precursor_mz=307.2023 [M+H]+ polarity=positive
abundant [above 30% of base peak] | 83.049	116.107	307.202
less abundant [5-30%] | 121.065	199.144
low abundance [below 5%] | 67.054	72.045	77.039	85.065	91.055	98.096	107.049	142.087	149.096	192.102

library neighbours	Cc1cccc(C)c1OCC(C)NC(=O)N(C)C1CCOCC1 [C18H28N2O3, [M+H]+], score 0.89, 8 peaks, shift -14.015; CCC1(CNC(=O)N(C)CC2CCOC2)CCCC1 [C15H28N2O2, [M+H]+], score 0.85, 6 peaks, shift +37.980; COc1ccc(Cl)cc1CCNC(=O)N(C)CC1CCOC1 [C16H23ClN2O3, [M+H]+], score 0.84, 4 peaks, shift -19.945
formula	C17H26N2O3
fragments	199.144 C10H19N2O2+; 121.065 C8H9O+; 116.107 C6H14NO+; 91.055 C7H7+; 83.049 C5H7O+
groups	urea; benzene ring
smiles	Cc1ccc(OCC(C)NC(=O)N(C)CC2CCOC2)cc1
instrument	Bruker timsTOF Pro 2
collision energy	20/40/60 eV combined
ccs	176.0
